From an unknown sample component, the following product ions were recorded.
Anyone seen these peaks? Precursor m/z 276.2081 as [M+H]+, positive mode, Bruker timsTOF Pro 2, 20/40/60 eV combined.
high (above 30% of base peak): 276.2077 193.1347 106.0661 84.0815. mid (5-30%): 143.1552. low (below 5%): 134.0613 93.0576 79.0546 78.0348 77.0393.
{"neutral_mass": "275.1998", "precursor_ion": "C16H26N3O+", "fragments": "193.1347 C11H17N2O+, 143.1552 C8H19N2+, 134.0613 C8H8NO+, 106.0661 C7H8N+, 84.0815 C5H10N+", "diagnostic_ions": "84.0815 = tetrahydropyridinium (piperidine type)", "formula": "C16H25N3O", "rdbe": "6", "groups": "amide, secondary amine, pyridine, piperidine", "smiles": "CCCN(C(=O)CCc1ccncc1)C1CCNCC1"}
